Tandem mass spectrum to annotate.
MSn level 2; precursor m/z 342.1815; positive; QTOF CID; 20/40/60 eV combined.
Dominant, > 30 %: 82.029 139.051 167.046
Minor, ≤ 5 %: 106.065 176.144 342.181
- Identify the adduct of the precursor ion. [M+H]+
- Suggest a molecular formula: C19H23N3O3
- What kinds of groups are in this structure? amide, benzene ring, pyrimidine
- SMILES: CC(C)C1CCc2ccccc2N1C(=O)Cn1ccc(=O)n(C)c1=O
